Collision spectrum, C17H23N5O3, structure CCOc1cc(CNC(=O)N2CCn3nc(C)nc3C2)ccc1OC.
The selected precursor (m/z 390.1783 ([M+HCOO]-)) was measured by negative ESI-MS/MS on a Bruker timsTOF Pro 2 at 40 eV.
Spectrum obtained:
m_z: [82.041, 95.049, 96.057, 135.067, 137.083]
intensity: [7, 22, 8, 6, 100]
assignment: ["C3H4N3-", "C6H7O-", "C4H6N3-", "C6H7N4-", "C6H9N4-"]
CCS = 197.0
